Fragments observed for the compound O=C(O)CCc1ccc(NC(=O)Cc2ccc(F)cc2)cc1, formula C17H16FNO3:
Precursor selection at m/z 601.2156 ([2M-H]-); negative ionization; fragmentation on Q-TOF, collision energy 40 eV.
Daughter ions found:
Dominant [> 30 %]: m/z 300.1040
Intermediate [5–30 %]: m/z 164.0714 190.0505 135.0253
CCS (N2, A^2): 230.8
